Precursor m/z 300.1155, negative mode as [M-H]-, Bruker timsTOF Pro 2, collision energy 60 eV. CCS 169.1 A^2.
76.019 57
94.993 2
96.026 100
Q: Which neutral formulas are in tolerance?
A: C7H18F2N7O2P (0.0 ppm), C16H16FN3O2 (+0.4 ppm), C11H19F4N3S (-2.7 ppm); 34 CHNOPSFCl formulas within 10 ppm
Q: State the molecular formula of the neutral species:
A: C16H16FN3O2
Q: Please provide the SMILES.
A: O=C(NC1CCCOC1c1ccncc1)c1ccncc1F
Q: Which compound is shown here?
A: 3-fluoro-N-[(2R,3S)-2-(pyridin-4-yl)oxan-3-yl]pyridine-4-carboxamide
